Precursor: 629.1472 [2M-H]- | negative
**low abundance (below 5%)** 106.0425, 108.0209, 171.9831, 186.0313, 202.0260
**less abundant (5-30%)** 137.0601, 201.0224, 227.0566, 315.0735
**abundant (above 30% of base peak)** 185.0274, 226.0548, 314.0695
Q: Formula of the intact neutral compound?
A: C13H17NO6S
Q: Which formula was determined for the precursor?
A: C26H33N2O12S2-
Q: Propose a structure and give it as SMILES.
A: CCOc1ccc(S(=O)(=O)N2CCOCC2C(=O)O)cc1
Q: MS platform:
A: Bruker timsTOF Pro 2
Q: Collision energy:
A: 20/40/60 eV combined
Q: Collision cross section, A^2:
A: 228.3
